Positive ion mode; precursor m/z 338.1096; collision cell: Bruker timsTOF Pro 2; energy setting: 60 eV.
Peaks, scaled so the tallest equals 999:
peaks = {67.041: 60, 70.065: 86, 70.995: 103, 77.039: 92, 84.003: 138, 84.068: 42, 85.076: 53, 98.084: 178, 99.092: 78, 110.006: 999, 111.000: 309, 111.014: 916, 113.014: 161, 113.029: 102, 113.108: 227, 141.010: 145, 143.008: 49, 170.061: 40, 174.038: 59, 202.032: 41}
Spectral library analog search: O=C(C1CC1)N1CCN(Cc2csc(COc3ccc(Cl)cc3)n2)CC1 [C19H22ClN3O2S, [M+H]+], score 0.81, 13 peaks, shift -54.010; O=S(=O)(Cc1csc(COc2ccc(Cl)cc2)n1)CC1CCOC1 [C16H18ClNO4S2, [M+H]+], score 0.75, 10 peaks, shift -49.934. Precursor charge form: [M+H]+. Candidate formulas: C16H20ClN3OS (+2.3 ppm), C8H15F4N5O5 (+4.1 ppm), C16H17ClFN3O2 (+8.9 ppm); 75 CHNOPSFCl formulas within 10 ppm. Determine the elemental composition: C16H20ClN3OS. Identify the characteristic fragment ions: 77.039 = phenyl. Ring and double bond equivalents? 8. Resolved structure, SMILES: CC1CN(Cc2csc(COc3ccc(Cl)cc3)n2)CCN1.
